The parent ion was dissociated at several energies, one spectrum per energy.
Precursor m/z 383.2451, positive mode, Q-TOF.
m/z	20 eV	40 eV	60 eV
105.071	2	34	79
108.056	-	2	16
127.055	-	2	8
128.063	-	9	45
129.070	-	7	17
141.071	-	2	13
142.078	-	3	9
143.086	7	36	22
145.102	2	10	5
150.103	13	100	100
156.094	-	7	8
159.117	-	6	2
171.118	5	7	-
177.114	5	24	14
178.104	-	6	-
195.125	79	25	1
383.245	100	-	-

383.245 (C22H31N4O2+) rules the low-energy spectrum, and 150.103 (C8H12N3+) rules the high-energy one.
Adduct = [M+H]+
Fragments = 195.125 C9H15N4O+; 177.114 C9H13N4+; 150.103 C8H12N3+; 143.086 C11H11+; 141.071 C11H9+; 129.070 C10H9+; 128.063 C10H8+; 108.056 C5H6N3+
Formula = C22H30N4O2
Smiles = Cc1ccccc1C1(CNC2CCCN(c3cnn(C)c3)C2=O)CCOCC1
